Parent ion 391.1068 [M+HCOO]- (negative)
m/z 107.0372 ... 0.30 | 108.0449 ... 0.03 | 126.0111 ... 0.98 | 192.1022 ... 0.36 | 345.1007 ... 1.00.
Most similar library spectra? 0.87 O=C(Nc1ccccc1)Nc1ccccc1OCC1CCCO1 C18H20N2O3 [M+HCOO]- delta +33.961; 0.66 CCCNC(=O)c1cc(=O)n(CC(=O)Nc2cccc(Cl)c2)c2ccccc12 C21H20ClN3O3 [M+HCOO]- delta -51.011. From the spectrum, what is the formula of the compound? C18H19ClN2O3. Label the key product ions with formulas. 345.1007 C18H18ClN2O3-; 192.1022 C11H14NO2-; 126.0111 C6H5ClN-. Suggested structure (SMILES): O=C(Nc1ccc(Cl)cc1)Nc1cccc(OCC2CCCO2)c1. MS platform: Orbitrap ID-X, MSn scans merged into one pseudo-MS2. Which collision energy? stepped or merged NCE 15/20/40/60.
